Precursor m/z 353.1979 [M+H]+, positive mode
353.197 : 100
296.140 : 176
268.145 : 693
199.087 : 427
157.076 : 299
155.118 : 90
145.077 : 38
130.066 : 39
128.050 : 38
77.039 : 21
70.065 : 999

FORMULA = C20H24N4O2
FRAGMENTS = 268.145 C16H18N3O+; 199.087 C12H11N2O+; 70.065 C4H8N+
GROUPS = amide, benzene ring, pyrrolidine, pyrazole
SMILES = O=C(NC1CC1)C1CCCN1C(=O)CCc1cnn(-c2ccccc2)c1
INSTRUMENT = Bruker timsTOF Pro 2
COLLISION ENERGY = 20/40/60 eV combined
CCS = 182.7
